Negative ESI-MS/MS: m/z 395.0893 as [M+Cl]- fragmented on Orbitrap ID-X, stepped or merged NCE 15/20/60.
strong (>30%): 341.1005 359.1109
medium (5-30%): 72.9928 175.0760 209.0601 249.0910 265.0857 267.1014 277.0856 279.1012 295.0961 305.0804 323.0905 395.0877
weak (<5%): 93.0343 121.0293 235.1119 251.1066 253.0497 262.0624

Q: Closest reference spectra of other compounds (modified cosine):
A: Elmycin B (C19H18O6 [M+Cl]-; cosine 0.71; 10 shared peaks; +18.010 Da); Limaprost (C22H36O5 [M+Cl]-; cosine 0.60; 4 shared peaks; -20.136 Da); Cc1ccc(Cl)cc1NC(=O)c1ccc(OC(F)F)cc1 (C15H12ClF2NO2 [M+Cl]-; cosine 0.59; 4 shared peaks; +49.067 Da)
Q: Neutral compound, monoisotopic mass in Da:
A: 360.1209
Q: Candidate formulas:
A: C20H21FO3S (+1.0 ppm), C18H23F3S2 (+1.6 ppm), C19H20O7 (-2.8 ppm), C12H25O10P (+3.8 ppm); 52 CHNOPSFCl formulas within 5 ppm
Q: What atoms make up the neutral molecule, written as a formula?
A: C19H20O7
Q: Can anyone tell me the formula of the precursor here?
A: C19H20ClO7-
Q: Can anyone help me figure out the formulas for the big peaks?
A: 253.0497 C15H9O4-, 175.0760 C11H11O2-, 93.0343 C6H5O-
Q: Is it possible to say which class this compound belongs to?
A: Benzenoids > Tetralins
Q: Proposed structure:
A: CC1CC(=O)C2C(O)(C1)CC(O)C13OC21C(=O)c1cccc(O)c1C3O
